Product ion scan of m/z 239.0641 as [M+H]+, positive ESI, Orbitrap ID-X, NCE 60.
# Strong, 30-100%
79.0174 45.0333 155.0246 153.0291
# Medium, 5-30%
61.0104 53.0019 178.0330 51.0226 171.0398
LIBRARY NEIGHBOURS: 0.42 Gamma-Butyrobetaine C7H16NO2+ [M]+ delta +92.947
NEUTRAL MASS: 238.0565
FORMULA: C8H9F3N2O3
SMILES: Cc1nn(CCO)c(C(F)(F)F)c1C(=O)O
